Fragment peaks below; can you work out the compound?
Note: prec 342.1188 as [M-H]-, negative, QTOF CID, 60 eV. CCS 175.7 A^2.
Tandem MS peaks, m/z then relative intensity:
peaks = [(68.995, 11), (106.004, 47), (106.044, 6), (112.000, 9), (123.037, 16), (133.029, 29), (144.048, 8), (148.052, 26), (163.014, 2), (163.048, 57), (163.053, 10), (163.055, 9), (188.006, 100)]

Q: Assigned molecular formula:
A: C14H16F3N5O2
Q: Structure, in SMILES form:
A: c1(C(F)(F)F)nn(CC)cc1C(=O)NC1CC(O)C1n1cccn1
